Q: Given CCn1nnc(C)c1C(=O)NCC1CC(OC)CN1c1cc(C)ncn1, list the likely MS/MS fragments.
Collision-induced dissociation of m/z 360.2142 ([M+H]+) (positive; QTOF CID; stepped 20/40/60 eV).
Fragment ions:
'82.0295','9'[C4H4NO+] '93.0455','3'[C5H5N2+] '110.0615','9'[C6H8NO+] '112.0876','2'[C5H10N3+] '122.0724','2'[C6H8N3+] '134.0721','18'[C7H8N3+] '138.0674','3'[C6H8N3O+] '160.0880','5'[C9H10N3+] '166.0986','3'[C8H12N3O+] '172.0881','4'[C10H10N3+] '174.1037','20'[C10H12N3+] '206.1297','19'[C11H16N3O+] '217.1095','6'[C11H13N4O+] '249.1364','16'[C12H17N4O2+] '360.2161','100'[C17H26N7O2+]
CCS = 187.9
